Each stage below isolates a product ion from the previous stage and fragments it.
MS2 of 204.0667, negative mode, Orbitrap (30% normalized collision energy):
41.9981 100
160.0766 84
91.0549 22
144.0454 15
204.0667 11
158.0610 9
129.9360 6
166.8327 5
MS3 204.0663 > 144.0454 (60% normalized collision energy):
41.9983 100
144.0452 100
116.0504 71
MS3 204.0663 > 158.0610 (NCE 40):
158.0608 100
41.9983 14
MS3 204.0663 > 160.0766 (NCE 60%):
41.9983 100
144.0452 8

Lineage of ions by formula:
C11H10NO3- -(C2H4O2)-> C9H6NO-
C11H10NO3- -(CH2O2)-> C10H8NO-
C11H10NO3- -(CO2)-> C10H10NO-
- Which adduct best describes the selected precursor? [M-H]-
- what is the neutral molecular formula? C11H11NO3
- Proposed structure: CC(C(=O)O)N1Cc2ccccc2C1=O
